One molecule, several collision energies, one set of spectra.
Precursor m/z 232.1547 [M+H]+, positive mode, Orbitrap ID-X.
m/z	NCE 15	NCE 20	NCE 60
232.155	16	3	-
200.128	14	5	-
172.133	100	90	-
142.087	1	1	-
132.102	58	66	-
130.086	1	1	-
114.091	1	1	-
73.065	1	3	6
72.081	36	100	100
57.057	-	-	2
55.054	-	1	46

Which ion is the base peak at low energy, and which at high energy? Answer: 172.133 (C9H18NO2+) and 72.081 (C4H10N+), respectively.
fragments: 200.128 C10H18NO3+; 172.133 C9H18NO2+; 132.102 C6H14NO2+; 72.081 C4H10N+; 55.054 C4H7+
formula: C11H21NO4
smiles: COC(=O)C(NC(=O)C(O)C(C)C)C(C)C
